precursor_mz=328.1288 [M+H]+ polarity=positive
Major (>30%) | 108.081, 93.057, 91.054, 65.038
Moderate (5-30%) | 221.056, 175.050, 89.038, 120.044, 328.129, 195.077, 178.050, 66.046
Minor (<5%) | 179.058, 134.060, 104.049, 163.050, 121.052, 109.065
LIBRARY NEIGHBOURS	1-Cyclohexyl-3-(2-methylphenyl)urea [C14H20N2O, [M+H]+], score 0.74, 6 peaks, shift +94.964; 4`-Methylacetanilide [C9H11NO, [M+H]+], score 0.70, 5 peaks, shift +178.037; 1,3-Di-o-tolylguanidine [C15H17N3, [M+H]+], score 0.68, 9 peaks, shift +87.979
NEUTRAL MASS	327.1219
CANDIDATE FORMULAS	C17H17N3O4 (-1.2 ppm), C11H26N3O2PS2 (+3.4 ppm), C8H16F3N9S (+4.2 ppm); 26 CHNOPSFCl formulas within 5 ppm
FORMULA	C17H17N3O4
GROUPS	carboxylic acid; urea; benzene ring
SMILES	Cc1ccc(NC(=O)NN=Cc2ccc(OCC(=O)O)cc2)cc1
INSTRUMENT	Orbitrap ID-X, MSn scans merged into one pseudo-MS2
COLLISION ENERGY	stepped or merged NCE 20/30/40/60
